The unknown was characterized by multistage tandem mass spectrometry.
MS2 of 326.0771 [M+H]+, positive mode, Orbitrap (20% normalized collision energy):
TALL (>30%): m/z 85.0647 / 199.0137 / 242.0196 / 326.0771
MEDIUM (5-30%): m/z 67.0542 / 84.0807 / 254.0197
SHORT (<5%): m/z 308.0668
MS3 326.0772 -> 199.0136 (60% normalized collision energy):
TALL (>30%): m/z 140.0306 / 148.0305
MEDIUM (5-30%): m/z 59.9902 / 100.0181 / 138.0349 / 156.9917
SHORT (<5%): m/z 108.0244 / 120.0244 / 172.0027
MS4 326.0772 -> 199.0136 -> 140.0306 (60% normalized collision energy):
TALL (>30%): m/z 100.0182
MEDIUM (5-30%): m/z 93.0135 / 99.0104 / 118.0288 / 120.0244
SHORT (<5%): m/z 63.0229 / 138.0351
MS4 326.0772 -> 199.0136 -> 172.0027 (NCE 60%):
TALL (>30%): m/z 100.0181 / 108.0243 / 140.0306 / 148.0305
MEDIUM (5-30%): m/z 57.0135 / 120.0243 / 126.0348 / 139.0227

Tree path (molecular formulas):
C14H14F2N3O2S+ -(C6H9NO2)-> C8H5F2N2S+ -(CHNS)-> C7H4F2N+
C14H14F2N3O2S+ -(C6H9NO2)-> C8H5F2N2S+ -(CHN)-> C7H4F2NS+
formula: C14H13F2N3O2S
smiles: O=C(NCC1CCCO1)c1nnc(-c2c(F)cccc2F)s1
